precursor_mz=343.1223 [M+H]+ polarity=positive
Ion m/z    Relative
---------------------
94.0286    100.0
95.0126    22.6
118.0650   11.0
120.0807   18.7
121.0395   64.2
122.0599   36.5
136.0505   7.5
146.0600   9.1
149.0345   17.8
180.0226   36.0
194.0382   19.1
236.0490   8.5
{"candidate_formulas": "C17H18N4O2S (-0.1 ppm), C18H24Cl2O2 (-0.9 ppm), C11H21Cl2FN6O (+3.6 ppm), C12H18F4N4OS (+3.7 ppm), C10H15FN10OS (+4.4 ppm); 38 CHNOPSFCl formulas within 5 ppm", "formula": "C17H18N4O2S", "fragments": "194.0382 C8H8N3OS+; 180.0226 C7H6N3OS+; 122.0599 C7H8NO+; 120.0807 C8H10N+; 118.0650 C8H8N+", "rdbe": "11", "groups": "amide, thioether, benzene ring, furan", "smiles": "CCn1c(SCC(=O)Nc2ccccc2C)nnc1-c1ccco1", "instrument": "Orbitrap ID-X", "collision_energy": "NCE 60%"}
